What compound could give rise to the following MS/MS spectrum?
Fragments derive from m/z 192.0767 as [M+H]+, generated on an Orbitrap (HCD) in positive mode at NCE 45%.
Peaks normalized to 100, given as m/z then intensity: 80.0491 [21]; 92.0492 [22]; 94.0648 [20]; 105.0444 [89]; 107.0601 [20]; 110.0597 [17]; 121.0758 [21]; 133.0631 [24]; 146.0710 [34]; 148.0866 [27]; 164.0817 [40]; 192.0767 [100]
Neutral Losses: CO (carbon monoxide) to 164.0817, CO2 (carbon dioxide) to 148.0866, CH2O2 (formic acid (or H2O + CO)) to 146.0710
Formula: C9H9N3O2
Name: 1,6-dimethyl-1H-pyrazolo[3,4-b]pyridine-4-carboxylic acid
Smiles: Cc1cc(C(=O)O)c2cnn(C)c2n1
